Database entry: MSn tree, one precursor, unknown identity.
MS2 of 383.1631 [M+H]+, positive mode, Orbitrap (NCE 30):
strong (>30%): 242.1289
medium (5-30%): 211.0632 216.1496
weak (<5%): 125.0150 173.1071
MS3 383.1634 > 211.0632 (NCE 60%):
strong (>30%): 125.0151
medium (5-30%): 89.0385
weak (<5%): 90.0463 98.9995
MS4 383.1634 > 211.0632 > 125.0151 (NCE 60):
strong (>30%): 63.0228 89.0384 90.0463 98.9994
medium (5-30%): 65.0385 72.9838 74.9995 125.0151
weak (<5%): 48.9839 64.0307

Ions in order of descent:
C21H24ClN4O+ -(C11H12N2)-> C10H12ClN2O+ -(C3H6N2O)-> C7H6Cl+
Q: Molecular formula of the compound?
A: C21H23ClN4O
Q: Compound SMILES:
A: Clc1ccc(CNC(=O)NCCn2nc(C)c(-c3ccccc3)c2C)cc1
